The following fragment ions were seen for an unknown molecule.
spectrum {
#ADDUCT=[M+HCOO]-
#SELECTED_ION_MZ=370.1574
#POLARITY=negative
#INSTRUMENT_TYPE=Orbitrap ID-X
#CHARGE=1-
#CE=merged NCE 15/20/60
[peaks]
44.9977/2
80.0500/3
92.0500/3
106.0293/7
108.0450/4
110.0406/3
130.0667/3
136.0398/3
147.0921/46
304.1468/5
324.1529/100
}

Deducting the [M+HCOO]- adduct from the precursor gives 370.1574 - 44.9982 = 325.1592 Da.
Of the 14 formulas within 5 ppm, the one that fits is C16H21F2N3O2 (-3.0 ppm, RDBE 7).
Here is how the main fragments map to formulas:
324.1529 C16H20F2N3O2-, loss of formic acid from the adduct (CH2O2)
304.1468 C16H19FN3O2-, loss of CH3FO2
147.0921 C9H11N2-, loss of C8H11F2NO4
136.0398 C7H6NO2-, loss of C10H16F2N2O2
108.0450 C6H6NO-, loss of C11H16F2N2O3
Possible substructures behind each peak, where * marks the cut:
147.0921 *Nc1cnc2c(c1)CCCC2
In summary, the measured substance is O=C(Nc1cnc2c(c1)CCCC2)N1CCC(F)(F)C(CO)C1, of composition C16H21F2N3O2.
